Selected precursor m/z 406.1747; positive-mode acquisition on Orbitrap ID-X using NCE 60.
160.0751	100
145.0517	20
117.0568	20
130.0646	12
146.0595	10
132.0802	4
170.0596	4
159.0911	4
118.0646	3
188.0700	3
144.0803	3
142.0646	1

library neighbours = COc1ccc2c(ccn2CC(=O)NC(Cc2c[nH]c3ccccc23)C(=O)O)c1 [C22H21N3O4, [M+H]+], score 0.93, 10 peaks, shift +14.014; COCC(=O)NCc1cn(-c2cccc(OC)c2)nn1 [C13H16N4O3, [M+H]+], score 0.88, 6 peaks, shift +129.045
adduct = [M+H]+
neutral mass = 405.1689
formula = C23H23N3O4
fragments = 160.0751 C10H10NO+, 146.0595 C9H8NO+, 145.0517 C9H7NO+, 130.0646 C9H8N+, 117.0568 C8H7N+
smiles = c12ccccc1c(CC(NC(=O)CCn1ccc3cc(OC)ccc31)C(=O)O)c[nH]2
